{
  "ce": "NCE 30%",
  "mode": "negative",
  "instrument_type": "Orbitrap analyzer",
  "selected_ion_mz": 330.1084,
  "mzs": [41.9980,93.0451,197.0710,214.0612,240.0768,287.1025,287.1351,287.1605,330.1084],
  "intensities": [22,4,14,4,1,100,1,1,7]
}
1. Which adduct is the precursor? [M-H]-
2. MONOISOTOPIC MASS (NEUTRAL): 331.1168
3. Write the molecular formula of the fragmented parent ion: C16H16N3O5-
4. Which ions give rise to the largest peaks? 287.1025 C15H15N2O4-, 214.0612 C11H8N3O2-, 41.9980 CNO-
5. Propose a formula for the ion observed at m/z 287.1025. C15H15N2O4-
6. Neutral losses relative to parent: CHNO (isocyanic acid) to 287.1025
7. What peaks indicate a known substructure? 41.9980 = cyanate
8. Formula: C16H17N3O5
9. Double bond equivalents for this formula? 10
10. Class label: Nucleosides, nucleotides, and analogues > Pyrimidine nucleosides > Pyrimidine 2-deoxyribonucleosides
11. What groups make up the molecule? amide, alcohol, benzene ring, pyrimidine
12. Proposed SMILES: O=C(Nc1ccn(C2CC(O)C(CO)O2)c(=O)n1)c1ccccc1
13. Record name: N4-Benzoyl-2'-deoxycytidine
